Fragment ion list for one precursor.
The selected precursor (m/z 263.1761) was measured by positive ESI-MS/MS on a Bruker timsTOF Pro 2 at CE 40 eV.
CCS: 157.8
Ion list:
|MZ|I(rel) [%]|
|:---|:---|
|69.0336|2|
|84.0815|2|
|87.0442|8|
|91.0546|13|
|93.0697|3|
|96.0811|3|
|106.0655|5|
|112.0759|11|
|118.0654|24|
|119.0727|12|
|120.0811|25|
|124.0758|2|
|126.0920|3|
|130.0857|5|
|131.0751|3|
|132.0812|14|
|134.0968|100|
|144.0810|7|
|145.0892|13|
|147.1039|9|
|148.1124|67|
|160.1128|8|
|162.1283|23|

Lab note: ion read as [M+H]+, so M = 263.1761 - 1.0073 = 262.1688 Da.
The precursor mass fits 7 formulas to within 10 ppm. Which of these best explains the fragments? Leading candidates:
C12H23FN2O3 -1.7 ppm, 9%
C15H22N2O2 +2.7 ppm, 98%
C13H27O3P -3.7 ppm, 3%
C8H19FN8O +8.5 ppm, 80%
Most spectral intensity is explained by C15H22N2O2; it sits at +2.7 ppm with RDBE 6.
Reading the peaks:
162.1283 C11H16N+, loss of C4H7NO2
148.1124 C10H14N+, loss of C5H9NO2
145.0892 C10H11N+, loss of C5H12NO2
134.0968 C9H12N+, loss of C6H11NO2
132.0812 C9H10N+, loss of C6H13NO2
120.0811 C8H10N+, loss of C7H13NO2
118.0654 C8H8N+, loss of C7H15NO2
Observed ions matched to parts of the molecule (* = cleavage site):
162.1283 *Cc1ccccc1N(C)CC(*)C
148.1124 *c1ccccc1N(C)CC(*)C
145.0892 *c1ccccc1N(C)CC(*)C
134.0968 *Cc1ccccc1N(C)C*
The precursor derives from 4-(1,3-dimethyl-2,3,4,5-tetrahydro-1H-1,4-benzodiazepin-4-yl)butanoic acid (C15H22N2O2), SMILES CC1CN(C)c2ccccc2CN1CCCC(=O)O.
